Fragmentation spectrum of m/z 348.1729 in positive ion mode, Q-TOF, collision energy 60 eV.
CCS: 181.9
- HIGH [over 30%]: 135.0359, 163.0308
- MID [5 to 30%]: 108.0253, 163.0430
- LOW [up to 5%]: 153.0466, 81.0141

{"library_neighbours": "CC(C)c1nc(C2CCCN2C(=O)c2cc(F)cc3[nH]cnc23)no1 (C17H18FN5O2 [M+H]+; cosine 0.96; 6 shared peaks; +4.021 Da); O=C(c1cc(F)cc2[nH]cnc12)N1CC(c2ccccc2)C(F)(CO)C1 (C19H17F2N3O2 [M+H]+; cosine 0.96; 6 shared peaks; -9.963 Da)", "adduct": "[M+H]+", "neutral_mass": "347.1645", "formula": "C18H22FN3O3", "precursor_ion": "C18H23FN3O3+", "smiles": "c1(C(=O)N2CCC(C(=O)OCC)(C(C)C)C2)cc(F)cc2[nH]cnc12"}
